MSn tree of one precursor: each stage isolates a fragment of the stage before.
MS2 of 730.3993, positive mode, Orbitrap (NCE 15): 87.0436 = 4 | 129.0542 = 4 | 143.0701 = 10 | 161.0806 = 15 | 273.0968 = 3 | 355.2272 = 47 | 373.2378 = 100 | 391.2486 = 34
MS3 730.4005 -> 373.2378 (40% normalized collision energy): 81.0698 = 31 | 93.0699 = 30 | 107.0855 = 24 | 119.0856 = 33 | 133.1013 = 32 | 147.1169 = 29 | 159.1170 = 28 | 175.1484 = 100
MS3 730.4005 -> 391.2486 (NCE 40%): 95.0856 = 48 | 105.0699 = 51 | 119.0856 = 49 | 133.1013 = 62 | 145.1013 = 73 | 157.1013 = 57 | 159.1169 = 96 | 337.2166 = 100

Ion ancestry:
C36H60NO14+ -(C13H27NO10)-> C23H33O4+
C36H60NO14+ -(C13H25NO9)-> C23H35O5+
1. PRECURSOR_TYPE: [M+NH4]+
2. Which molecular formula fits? C36H56O14
3. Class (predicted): Lipids and lipid-like molecules > Steroids and steroid derivatives > Steroid lactones
4. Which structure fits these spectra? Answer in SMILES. COC1C(O)C(OC2CC(O)C3(C)C(CCC4C3CCC3(C)C(C5=CC(=O)OC5)CCC43O)C2)OC(C)C1OC1OC(CO)C(O)C(O)C1O
5. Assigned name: Acobioside a
6. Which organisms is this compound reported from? Acokanthera oblongifolia
